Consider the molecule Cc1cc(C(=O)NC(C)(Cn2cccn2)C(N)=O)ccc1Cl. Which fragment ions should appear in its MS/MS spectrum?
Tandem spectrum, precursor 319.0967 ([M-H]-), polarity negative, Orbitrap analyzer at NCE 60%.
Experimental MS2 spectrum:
MAJOR (over 30%): 41.998 [CNO-] 67.030 [C3H3N2-] | MODERATE (5 to 30%): 125.016 [C7H6Cl-] 167.026
